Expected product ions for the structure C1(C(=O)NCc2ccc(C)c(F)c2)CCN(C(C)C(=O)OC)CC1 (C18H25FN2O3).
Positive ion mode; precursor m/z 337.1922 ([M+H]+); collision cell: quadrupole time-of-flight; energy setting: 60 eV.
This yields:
123.0609 100 C8H8F+
110.0969 20 C7H12N+
82.0650 20 C5H8N+
103.0546 19 C8H7+
138.0918 17 C8H12NO+
77.0386 17 C6H5+
109.0886 13 C7H11N+
120.0814 11
110.0604 10 C6H8NO+
94.0655 9 C6H8N+
108.0813 6 C7H10N+
80.0498 6 C5H6N+
93.0579 6
81.0698 4 C6H9+
67.0538 3 C5H7+
97.0450 3 C6H6F+
CCS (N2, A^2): 184.0
